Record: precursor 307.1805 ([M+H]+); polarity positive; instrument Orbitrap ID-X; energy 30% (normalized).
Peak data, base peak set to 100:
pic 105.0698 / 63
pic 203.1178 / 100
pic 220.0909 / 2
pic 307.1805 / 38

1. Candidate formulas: C20H22N2O (0.0 ppm), C12H26N4O3S (+2.2 ppm), C17H23FN2O2 (-3.7 ppm); 8 CHNOPSFCl formulas within 5 ppm
2. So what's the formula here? C20H22N2O
3. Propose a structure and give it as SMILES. CCCCc1nc2ccccc2c(=O)n1CCc1ccccc1
